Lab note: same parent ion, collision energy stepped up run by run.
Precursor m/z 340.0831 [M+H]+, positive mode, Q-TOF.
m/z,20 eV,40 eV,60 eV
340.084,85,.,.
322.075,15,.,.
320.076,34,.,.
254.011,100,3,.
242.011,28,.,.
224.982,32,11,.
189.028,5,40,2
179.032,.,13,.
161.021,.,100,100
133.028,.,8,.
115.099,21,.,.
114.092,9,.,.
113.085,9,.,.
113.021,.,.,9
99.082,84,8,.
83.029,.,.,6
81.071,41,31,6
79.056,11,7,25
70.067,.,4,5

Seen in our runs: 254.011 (C8H7F3NO3S+) tops the low-energy scan, 161.021 (C7H4F3O+) tops the high-energy scan.
1. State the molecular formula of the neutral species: C13H16F3NO4S
2. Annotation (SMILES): O=S(=O)(NCC1CCCOC1)c1cc(O)cc(C(F)(F)F)c1
3. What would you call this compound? 3-hydroxy-N-[(oxan-3-yl)methyl]-5-(trifluoromethyl)benzene-1-sulfonamide
